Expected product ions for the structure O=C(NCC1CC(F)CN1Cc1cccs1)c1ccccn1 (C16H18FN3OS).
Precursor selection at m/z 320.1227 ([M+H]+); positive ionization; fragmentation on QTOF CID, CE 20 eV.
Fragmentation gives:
m_z = np.array([97.011,320.124,302.113,236.120,222.104,80.050,216.114])
y = np.array([999,672,93,73,48,26,23])
Collision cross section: 169.9
